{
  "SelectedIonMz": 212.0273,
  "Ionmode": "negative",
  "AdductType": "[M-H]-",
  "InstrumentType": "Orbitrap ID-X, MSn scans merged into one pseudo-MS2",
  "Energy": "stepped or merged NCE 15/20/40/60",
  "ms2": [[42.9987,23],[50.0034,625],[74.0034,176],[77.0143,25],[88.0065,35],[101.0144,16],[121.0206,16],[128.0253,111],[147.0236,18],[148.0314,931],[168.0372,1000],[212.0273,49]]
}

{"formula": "C8H5F2N3O2", "fragments": "168.0372 C7H4F2N3-; 148.0314 C7H3FN3-; 128.0253 C7H2N3-", "smiles": "O=C(O)c1c(C(F)F)nc2cnccn12"}
